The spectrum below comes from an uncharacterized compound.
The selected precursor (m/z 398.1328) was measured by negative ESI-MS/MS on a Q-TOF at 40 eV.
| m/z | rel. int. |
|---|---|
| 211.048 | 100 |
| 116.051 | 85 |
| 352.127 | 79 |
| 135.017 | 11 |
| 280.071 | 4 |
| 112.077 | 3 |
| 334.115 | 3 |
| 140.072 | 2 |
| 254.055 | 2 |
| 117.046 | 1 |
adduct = [M+HCOO]-
formula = C17H18F3N3O2
smiles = O=C(NC1CCC(O)CC1)c1ccc(-n2ccc(C(F)(F)F)n2)cc1
name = N-(4-hydroxycyclohexyl)-4-[3-(trifluoromethyl)-1H-pyrazol-1-yl]benzamide
